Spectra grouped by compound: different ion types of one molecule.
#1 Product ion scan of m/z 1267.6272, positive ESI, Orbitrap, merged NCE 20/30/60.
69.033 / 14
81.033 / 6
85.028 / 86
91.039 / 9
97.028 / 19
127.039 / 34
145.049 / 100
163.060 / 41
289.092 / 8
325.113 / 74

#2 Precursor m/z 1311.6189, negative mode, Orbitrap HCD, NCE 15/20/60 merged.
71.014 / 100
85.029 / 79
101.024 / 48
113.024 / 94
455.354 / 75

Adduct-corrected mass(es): 1266.6199 from 1267.6272 as [M+H]+, 1266.6207 from 1311.6189 as [M+HCOO]-.
Molecular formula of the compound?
C60H98O28
Give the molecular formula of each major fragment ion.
from the [M+HCOO]- precursor, 113.024 C5H5O3-; 101.024 C4H5O3-; 85.029 C4H5O2-; 71.014 C3H3O2-
Compound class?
Lipids and lipid-like molecules / Prenol lipids
State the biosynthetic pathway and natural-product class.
Terpenoids > Triterpenoids
Report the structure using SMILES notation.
OC1C(OC2C(OC3CCC4(C)C(CCC5(C)C4CC=C4C6CC(C)(C)CCC6(C(=O)OC6OC(CO)C(O)C(O)C6O)CCC45C)C3(C)C)OC(CO)C(O)C2OC2OC(CO)C(O)C(OC3OC(CO)C(O)C(O)C3O)C2O)OC(CO)C(O)C1O
So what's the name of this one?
Congmunoside X
Which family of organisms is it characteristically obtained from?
Araliaceae
